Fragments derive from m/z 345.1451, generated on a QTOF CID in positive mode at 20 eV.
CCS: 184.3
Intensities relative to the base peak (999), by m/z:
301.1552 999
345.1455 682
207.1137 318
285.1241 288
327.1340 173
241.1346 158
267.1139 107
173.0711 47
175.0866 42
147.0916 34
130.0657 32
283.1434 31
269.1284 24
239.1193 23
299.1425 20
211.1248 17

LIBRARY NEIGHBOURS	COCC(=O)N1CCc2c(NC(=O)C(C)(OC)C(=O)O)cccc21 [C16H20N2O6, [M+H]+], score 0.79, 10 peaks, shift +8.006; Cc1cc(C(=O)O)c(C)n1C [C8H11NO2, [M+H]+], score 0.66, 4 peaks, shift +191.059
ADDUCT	[M+H]+
FORMULA	C18H20N2O5
FRAGMENTS	327.1340 C18H19N2O4+; 301.1552 C17H21N2O3+; 285.1241 C16H17N2O3+; 267.1139 C16H15N2O2+; 241.1346 C15H17N2O+; 207.1137 C11H15N2O2+; 175.0866 C10H11N2O+; 173.0711 C10H9N2O+
GROUPS	carboxylic acid; amide; methoxy; benzene ring
SMILES	c1ccc(NC(=O)C2(C(=O)O)CC=CC2)c2c1N(C(=O)COC)CC2
